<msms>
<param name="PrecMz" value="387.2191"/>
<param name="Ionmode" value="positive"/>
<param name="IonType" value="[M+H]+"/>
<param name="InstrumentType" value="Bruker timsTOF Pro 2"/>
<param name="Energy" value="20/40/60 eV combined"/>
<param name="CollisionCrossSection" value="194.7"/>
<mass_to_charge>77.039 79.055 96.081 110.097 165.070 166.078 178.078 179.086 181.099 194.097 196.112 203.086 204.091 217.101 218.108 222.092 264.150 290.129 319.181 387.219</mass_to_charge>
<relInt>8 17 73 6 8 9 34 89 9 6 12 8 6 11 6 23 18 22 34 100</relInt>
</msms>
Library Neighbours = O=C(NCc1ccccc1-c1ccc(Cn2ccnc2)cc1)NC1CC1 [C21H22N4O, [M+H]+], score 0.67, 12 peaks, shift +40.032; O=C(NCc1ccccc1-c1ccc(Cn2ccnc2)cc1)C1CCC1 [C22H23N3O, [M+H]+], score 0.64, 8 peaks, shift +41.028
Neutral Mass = 386.2107
Candidate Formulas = C12H29F2N8O2P (-0.2 ppm), C18H31ClF4N2 (+1.6 ppm), C15H33Cl2FN6 (-2.5 ppm), C24H26N4O (+3.0 ppm), C13H28F2N6O5 (+7.5 ppm); 67 CHNOPSFCl formulas within 10 ppm
Formula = C24H26N4O
Smiles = O=C(NCc1ccccc1-c1ccc(Cn2ccnc2)cc1)NC12CCCC1C2
